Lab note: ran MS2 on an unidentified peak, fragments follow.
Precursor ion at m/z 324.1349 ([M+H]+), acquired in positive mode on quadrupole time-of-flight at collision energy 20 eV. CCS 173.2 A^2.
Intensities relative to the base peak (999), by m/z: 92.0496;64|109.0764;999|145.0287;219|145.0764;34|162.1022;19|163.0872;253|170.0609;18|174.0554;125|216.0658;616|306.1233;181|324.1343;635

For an [M+H]+ ion, the uncharged species has mass 324.1349 - 1.0073 = 323.1276 Da.
At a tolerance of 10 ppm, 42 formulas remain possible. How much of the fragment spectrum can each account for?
C15H18FN3O4 -1.6 ppm, 92%
C9H19FN7O3P +1.6 ppm, 82%
C18H17N3O3 +2.0 ppm, 92%
C13H18ClN7O +4.6 ppm, 91%
C15H21N3O3S -8.5 ppm, 92%
Fragment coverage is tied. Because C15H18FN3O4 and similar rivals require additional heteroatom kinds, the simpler C18H17N3O3 is chosen (+2.0 ppm; RDBE 12).
Taking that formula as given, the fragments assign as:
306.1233 C18H16N3O2+, loss of water (H2O)
216.0658 C12H10NO3+, loss of C6H8N2
163.0872 C9H11N2O+, loss of C9H7NO2
145.0287 C9H5O2+, loss of C9H13N3O
109.0764 C6H9N2+, loss of C12H9NO3
Give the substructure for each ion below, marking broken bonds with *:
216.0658 *C(=O)CCNC(=O)c1coc2ccccc12
163.0872 *CCC(=O)NCc1ccccn1
145.0287 *C(=O)c1coc2ccccc12
109.0764 *NCc1ccccn1
Annotation: O=C(CCNC(=O)c1coc2ccccc12)NCc1ccccn1, C18H17N3O3
